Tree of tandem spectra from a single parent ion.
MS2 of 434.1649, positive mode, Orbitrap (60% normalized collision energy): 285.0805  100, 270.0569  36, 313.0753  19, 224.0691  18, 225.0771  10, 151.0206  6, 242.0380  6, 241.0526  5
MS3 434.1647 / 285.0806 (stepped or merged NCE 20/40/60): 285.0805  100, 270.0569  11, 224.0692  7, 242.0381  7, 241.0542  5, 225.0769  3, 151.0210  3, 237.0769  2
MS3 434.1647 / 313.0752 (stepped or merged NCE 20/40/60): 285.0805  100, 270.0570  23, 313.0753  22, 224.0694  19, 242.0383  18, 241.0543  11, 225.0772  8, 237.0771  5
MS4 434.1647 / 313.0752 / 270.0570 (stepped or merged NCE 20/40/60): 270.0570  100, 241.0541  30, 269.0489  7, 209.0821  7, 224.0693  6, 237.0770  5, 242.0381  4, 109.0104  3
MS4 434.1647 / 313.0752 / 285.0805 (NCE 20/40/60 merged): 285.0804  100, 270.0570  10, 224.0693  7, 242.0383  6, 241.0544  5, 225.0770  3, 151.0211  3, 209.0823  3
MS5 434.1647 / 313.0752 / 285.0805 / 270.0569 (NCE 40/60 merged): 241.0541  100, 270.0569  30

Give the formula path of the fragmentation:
C23H24N5O2S+, minus C9H11NO gives C14H13N4OS+
C23H24N5O2S+, minus C8H11N gives C15H13N4O2S+, minus CO gives C14H13N4OS+, minus CH3 gives C13H10N4OS+
Question: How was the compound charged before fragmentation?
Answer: [M+H]+
Question: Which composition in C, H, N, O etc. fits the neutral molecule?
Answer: C23H23N5O2S
Question: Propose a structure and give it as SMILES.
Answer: COc1ccccc1-n1ncc2c(C)nnc(SCC(=O)Nc3cccc(C)c3C)c21
